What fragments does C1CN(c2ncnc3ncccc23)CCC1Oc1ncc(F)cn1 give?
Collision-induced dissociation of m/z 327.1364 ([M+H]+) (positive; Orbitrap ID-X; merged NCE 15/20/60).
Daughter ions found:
327.1361 100
213.1135 19
185.0820 7
159.0663 94
132.0554 3
130.0397 2
115.0300 3
67.0540 3
